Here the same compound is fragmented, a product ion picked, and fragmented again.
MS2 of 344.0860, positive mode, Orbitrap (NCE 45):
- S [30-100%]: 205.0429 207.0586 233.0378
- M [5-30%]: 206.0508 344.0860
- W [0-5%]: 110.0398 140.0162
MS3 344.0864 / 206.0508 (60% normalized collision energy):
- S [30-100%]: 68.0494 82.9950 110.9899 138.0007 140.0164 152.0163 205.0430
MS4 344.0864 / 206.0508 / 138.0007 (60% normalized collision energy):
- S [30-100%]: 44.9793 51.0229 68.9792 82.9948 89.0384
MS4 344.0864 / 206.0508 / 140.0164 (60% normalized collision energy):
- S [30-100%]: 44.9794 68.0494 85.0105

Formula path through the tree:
C17H15FN3O2S+, minus C7H5FNO gives C10H10N2OS+
Q: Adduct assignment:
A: [M+H]+
Q: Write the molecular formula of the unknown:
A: C17H14FN3O2S
Q: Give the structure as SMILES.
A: Cc1c(C(=O)Nc2ccc(F)cc2)sc2nc3n(c(=O)c12)CCC3
